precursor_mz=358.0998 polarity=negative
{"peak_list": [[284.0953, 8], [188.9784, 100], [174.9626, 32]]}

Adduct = [M-H]-
Formula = C15H22ClN3O3S
Precursor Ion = C15H21ClN3O3S-
Fragments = 188.9784 C7H6ClO2S-; 174.9626 C6H4ClO2S-
Smiles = CCN1CCN(C(=O)NCCS(=O)(=O)c2ccc(Cl)cc2)CC1
Instrument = Orbitrap ID-X
Collision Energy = NCE 15
